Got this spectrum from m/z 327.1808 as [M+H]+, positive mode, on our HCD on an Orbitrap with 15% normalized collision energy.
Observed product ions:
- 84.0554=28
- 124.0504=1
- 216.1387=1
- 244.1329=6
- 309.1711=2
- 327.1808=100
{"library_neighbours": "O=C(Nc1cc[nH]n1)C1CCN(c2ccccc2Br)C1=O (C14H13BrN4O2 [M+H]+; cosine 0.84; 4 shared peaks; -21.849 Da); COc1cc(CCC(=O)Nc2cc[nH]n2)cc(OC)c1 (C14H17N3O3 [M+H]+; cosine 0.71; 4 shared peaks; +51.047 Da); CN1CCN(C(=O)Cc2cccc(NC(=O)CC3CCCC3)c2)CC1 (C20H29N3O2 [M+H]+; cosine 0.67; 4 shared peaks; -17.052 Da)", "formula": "C18H22N4O2", "fragments": "244.1329 C15H18NO2+, 84.0554 C3H6N3+", "smiles": "CC(C)CCn1ccc2c(OCC(=O)Nc3ncc[nH]3)cccc21"}
